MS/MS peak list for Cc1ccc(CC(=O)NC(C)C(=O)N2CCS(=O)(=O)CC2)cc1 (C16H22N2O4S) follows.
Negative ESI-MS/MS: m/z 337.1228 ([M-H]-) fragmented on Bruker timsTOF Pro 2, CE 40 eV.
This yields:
- 30-100%: 113.071 [C5H9N2O-]
- 5-30%: 87.056 [C3H7N2O-] / 90.986 [C2H3O2S-] / 113.035 [C4H5N2O2-] / 131.049 [C9H7O-]
- 0-5%: 78.985 [CH3O2S-] / 86.061 [C4H8NO-] / 111.056 [C5H7N2O-] / 139.050 [C6H7N2O2-] / 202.088 [C12H12NO2-] / 219.113 [C12H15N2O2-]
CCS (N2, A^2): 176.5
